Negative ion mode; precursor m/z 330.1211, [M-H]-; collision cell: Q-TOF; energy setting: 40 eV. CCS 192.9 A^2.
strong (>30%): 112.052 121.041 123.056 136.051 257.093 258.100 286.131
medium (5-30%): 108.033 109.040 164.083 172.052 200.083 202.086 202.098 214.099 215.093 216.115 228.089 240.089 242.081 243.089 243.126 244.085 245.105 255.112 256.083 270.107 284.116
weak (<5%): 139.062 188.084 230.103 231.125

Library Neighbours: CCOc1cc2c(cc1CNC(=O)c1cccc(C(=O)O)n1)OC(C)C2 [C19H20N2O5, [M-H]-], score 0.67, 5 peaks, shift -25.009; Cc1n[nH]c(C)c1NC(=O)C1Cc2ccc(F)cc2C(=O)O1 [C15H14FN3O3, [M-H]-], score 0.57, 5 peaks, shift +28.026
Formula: C15H17N5O4
Groups: carboxylic acid, amide, methoxy, pyridine
Smiles: COCc1nc2n(n1)CCCC2NC(=O)c1ccc(C(=O)O)cn1
Name: 6-{[2-(methoxymethyl)-5H,6H,7H,8H-[1,2,4]triazolo[1,5-a]pyridin-8-yl]carbamoyl}pyridine-3-carboxylic acid
